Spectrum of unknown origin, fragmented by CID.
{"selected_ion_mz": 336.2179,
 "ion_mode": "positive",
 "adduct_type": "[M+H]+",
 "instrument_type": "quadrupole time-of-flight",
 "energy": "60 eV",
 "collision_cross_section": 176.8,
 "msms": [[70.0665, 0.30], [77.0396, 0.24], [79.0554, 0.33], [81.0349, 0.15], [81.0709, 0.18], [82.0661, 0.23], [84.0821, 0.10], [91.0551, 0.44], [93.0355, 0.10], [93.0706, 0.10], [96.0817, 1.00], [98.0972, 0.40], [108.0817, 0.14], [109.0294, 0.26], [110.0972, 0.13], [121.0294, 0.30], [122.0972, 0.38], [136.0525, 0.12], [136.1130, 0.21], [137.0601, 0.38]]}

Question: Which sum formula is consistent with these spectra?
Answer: C19H29NO4
Question: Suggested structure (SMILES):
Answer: CCOc1ccccc1OCCN1CCCC1C1COCCC1O
Question: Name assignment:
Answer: 3-{1-[2-(2-ethoxyphenoxy)ethyl]pyrrolidin-2-yl}oxan-4-ol
